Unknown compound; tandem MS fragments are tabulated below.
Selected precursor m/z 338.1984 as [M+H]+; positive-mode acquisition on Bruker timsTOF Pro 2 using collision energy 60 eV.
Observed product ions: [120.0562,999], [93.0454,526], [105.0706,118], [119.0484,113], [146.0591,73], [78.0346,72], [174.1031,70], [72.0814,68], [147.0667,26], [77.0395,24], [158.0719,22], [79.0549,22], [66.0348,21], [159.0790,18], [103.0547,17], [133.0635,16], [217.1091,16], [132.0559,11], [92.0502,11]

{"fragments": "146.0591 C9H8NO+; 120.0562 C6H6N3+; 119.0484 C8H7O+; 105.0706 C8H9+; 93.0454 C5H5N2+", "diagnostic_ions": "77.0395 = phenyl", "formula": "C19H23N5O", "groups": "urea, benzene ring, pyridine", "smiles": "Cc1ccc(CNC(=O)NC(c2nnc3ccccn23)C(C)C)cc1"}
